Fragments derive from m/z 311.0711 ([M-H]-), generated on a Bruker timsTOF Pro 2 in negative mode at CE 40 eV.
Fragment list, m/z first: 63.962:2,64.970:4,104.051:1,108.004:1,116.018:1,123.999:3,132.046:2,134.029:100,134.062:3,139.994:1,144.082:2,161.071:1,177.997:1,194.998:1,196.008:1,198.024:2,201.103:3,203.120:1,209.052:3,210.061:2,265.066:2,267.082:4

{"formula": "C13H16N2O5S", "groups": "carboxylic acid, amide, sulfonamide, benzene ring", "smiles": "C(NC(=O)c1cccc(S(=O)(=O)NCC2CC2)c1)C(=O)O", "name": "2-({3-[(cyclopropylmethyl)sulfamoyl]phenyl}formamido)acetic acid"}
